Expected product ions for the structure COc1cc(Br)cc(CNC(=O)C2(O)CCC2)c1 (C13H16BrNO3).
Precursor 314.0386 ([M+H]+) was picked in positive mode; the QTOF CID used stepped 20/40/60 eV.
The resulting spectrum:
strong (>30%): 198.976 [C8H8BrO+] 296.028 [C13H15BrNO2+]
medium (5-30%): 89.039 [C7H5+] 90.046 [C7H6+] 91.054 [C7H7+] 168.965 [C7H6Br+] 314.039 [C13H17BrNO3+]
weak (<5%): 120.057 [C8H8O+]
Collision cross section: 166.9
